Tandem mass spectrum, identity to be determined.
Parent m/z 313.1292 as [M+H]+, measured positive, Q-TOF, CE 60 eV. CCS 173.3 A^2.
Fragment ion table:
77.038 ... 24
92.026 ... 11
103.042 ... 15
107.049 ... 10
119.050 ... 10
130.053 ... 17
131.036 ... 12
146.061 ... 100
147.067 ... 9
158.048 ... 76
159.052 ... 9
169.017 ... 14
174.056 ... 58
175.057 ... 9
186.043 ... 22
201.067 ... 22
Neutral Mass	312.1222
Precursor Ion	C16H17N4O3+
Fragments	201.067 C11H9N2O2+; 158.048 C9H6N2O+; 77.038 C6H5+
Formula	C16H16N4O3
Rdbe	11
Smiles	COc1ccc(-c2n[nH]cc2C(=O)NCc2cc(C)on2)cc1
